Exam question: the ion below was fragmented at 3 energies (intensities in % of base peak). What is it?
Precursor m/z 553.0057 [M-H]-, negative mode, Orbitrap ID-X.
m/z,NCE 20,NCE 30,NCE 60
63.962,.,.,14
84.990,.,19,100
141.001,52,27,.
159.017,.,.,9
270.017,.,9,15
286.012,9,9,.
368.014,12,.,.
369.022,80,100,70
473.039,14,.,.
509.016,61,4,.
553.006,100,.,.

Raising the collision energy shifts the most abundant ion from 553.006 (C21H12ClF6N2O5S-) to 84.990 (CF3O-).
1. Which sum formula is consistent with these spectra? C21H13ClF6N2O5S
2. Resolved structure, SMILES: O=C(O)c1ccc(S(=O)(=O)N(Cc2ccc(OC(F)(F)F)cc2)c2ncc(C(F)(F)F)cc2Cl)cc1
